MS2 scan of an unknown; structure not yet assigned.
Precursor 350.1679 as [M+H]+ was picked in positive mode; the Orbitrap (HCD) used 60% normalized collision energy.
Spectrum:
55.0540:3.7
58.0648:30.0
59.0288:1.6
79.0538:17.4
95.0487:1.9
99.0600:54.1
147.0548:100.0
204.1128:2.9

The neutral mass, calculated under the [M+H]+ assumption, is 350.1679 - 1.0073 = 349.1606 Da.
Taking C18H21F2N3O2 from the 26 candidates at 5 ppm (+1.3 ppm error, RDBE 9).
Fragment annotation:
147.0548 C8H7N2O+, loss of C10H15F2NO
99.0600 C6H8F+, loss of C12H14FN3O2
79.0538 C6H7+, loss of C12H15F2N3O2
58.0648 C3H8N+, loss of C15H14F2N2O2
55.0540 C4H7+, loss of C14H15F2N3O2
The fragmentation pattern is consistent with CCN(Cc1nc2ccccc2c(=O)[nH]1)C(=O)C1CCC(F)(F)CC1, formula C18H21F2N3O2.
